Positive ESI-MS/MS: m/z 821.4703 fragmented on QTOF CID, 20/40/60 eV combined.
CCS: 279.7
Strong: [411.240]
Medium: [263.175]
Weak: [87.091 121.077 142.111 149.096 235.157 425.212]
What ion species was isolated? [2M+H]+
State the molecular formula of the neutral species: C23H30N4O3
Precursor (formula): C46H61N8O6+
Determine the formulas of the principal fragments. 411.240 C23H31N4O3+; 263.175 C15H23N2O2+; 121.077 C7H9N2+
Substructure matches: amide; benzene ring; piperazine; pyrazole
Annotation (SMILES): Cc1ccc(OC(C)C(=O)N2CCN(C(=O)C3CCc4[nH]ncc4C3)CC2)c(C)c1
